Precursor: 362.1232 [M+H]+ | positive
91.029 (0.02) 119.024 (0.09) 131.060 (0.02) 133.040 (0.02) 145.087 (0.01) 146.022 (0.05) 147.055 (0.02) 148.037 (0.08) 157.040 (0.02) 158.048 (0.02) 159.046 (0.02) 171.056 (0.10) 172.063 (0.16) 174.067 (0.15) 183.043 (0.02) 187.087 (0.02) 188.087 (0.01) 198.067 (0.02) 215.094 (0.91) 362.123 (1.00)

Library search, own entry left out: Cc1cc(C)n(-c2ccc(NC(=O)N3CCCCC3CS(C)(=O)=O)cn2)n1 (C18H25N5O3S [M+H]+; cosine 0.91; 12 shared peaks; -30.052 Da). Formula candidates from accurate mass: C17H14F3N5O (+2.4 ppm), C12H28NO5PS2 (+3.5 ppm), C11H25ClFN5OS2 (-3.8 ppm), C18H23Cl2F2N (-4.5 ppm), C11H17ClFN9O2 (-5.1 ppm); 87 CHNOPSFCl formulas within 10 ppm. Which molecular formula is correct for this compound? C17H14F3N5O. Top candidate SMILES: c1(C)cc(C)nn1-c1ccc(NC(=O)c2ccc(C(F)(F)F)cn2)cn1. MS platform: Bruker timsTOF Pro 2. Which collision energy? stepped 20/40/60 eV. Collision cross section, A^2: 185.9.
